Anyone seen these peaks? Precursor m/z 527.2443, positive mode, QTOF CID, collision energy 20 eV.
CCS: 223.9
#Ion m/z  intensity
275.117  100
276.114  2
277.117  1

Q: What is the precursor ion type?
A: [2M+Na]+
Q: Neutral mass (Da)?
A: 252.1274
Q: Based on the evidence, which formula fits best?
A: C13H17FN2O2
Q: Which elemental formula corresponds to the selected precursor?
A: C26H34F2N4NaO4+
